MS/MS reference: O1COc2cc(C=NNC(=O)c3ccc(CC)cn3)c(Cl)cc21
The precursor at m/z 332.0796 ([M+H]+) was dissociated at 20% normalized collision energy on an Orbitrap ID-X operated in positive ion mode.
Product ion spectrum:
124.076:0.11
133.076:0.08 [C8H9N2+]
151.087:0.09 [C8H11N2O+]
152.071:0.36
182.000:0.07 [C8H5ClNO2+]
296.103:0.03 [C16H14N3O3+]
332.079:1.00 [C16H15ClN3O3+]
